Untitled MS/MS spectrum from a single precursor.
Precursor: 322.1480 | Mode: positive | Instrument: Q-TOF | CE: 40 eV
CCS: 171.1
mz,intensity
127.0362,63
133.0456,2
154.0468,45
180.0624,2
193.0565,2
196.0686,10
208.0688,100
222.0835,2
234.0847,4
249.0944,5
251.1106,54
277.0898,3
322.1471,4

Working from [M+H]+: M = 322.1480 - 1.0073 = 321.1407 Da.
Taking C15H17F2N5O from the 31 candidates at 10 ppm (+1.9 ppm error, RDBE 9).
Sub-formulas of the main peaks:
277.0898 C13H11F2N4O+, loss of dimethylamine or ethylamine (C2H7N)
251.1106 C12H13F2N4+, loss of C3H5NO
249.0944 C12H11F2N4+, loss of C3H7NO
234.0847 C12H10F2N3+, loss of C3H8N2O
208.0688 C10H8F2N3+, loss of C5H10N2O
196.0686 C9H8F2N3+, loss of C6H10N2O
127.0362 C7H5F2+, loss of C8H13N5O
Explained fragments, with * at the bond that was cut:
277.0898 *C(=O)N1CCn2c(Cc3c(F)cccc3F)nnc2C1
251.1106 *N1CCn2c(Cc3c(F)cccc3F)nnc2C1
249.0944 *N1CCn2c(Cc3c(F)cccc3F)nnc2C1
234.0847 *CCn1c(C*)nnc1Cc1c(F)cccc1F
These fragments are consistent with 3-[(2,6-difluorophenyl)methyl]-N-ethyl-5H,6H,7H,8H-[1,2,4]triazolo[4,3-a]pyrazine-7-carboxamide, C15H17F2N5O (CCNC(=O)N1CCn2c(Cc3c(F)cccc3F)nnc2C1).
